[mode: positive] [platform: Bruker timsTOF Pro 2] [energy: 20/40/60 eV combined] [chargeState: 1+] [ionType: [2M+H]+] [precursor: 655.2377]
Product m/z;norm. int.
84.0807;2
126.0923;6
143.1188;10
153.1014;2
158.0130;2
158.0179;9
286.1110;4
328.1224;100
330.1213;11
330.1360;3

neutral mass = 327.1150
formula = C15H19ClFN3O2
precursor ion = C30H39Cl2F2N6O4+
groups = amide; aniline nitrogen; benzene ring; piperidine; aryl fluoride; aryl chloride
smiles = CC(=O)N1CCC(NC(=O)CNc2ccc(Cl)c(F)c2)CC1
